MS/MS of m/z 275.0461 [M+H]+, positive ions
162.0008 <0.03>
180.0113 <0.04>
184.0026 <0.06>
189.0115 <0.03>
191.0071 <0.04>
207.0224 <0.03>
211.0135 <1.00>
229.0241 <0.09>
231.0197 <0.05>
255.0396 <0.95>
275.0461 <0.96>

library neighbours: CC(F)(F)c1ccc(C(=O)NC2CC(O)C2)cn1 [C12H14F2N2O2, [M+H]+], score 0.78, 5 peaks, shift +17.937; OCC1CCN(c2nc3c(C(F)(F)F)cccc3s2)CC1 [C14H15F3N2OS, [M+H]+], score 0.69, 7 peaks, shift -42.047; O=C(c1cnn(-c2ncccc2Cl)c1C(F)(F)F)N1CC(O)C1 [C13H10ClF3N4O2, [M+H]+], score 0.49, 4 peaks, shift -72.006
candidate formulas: C11H9F3N2OS (+0.2 ppm), C7H15ClN2O5S (-0.7 ppm), C15H11ClO3 (-3.1 ppm), C6H13ClFN4O3P (-3.5 ppm), C7H13Cl2FN4O2 (-4.1 ppm); 25 CHNOPSFCl formulas within 5 ppm
formula: C11H9F3N2OS
rdbe: 7
groups: alcohol, benzene ring, thiazole, trifluoromethyl
smiles: OC1CN(c2nc3c(C(F)(F)F)cccc3s2)C1
name: 1-(4-(trifluoromethyl)benzo[d]thiazol-2-yl)azetidin-3-ol
instrument: Orbitrap ID-X
collision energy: merged NCE 20/30/60
